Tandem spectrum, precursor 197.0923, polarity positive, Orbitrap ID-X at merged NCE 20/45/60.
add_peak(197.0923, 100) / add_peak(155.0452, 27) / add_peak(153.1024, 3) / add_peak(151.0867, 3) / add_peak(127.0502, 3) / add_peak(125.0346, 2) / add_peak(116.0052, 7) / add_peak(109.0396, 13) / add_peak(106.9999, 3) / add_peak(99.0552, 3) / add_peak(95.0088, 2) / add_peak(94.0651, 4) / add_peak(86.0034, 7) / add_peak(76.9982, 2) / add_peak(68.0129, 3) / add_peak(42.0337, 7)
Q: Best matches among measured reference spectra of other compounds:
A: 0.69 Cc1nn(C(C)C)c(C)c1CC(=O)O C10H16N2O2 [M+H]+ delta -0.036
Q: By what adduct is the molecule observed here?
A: [M+H]+
Q: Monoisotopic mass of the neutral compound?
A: 196.0848
Q: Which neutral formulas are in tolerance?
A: C9H12N2O3 (+1.2 ppm), C7H14F2N2S (+2.3 ppm), C6H13FN2O4 (-4.6 ppm)
Q: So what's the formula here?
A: C9H12N2O3
Q: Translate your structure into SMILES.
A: c1(=O)n(C)c(C(=O)O)c2n1CCCC2
